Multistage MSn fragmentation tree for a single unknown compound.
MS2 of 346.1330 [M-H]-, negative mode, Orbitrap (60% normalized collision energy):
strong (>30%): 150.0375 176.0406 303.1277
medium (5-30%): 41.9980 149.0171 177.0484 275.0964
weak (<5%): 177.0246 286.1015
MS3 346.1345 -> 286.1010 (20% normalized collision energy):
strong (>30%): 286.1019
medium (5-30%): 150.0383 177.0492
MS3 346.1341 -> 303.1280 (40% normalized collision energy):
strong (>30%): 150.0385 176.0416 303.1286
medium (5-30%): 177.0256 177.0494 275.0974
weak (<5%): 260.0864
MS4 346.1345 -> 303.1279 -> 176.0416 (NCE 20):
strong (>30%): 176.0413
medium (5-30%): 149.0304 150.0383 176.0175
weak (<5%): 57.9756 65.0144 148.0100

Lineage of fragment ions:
C16H20N5O2S- -(CH4N2O)-> C15H16N3OS-
C16H20N5O2S- -(CHNO)-> C15H19N4OS- -(C6H11N2O)-> C9H8N2S-
formula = C16H21N5O2S
smiles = N#Cc1c(NC(=O)CN2CCC(NC(N)=O)C2)sc2c1CCCC2
